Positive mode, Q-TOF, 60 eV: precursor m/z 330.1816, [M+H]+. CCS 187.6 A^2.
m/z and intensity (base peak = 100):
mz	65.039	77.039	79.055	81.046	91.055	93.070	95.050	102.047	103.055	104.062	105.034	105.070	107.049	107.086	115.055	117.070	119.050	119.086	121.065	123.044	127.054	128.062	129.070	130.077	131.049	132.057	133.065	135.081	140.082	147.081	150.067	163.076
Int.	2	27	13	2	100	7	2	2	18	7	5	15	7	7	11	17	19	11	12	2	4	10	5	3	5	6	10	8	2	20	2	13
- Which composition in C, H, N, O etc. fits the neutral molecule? C18H23N3O3
- SMILES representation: CCOc1cc2c(cc1CNc1cc(COC)ncn1)OC(C)C2
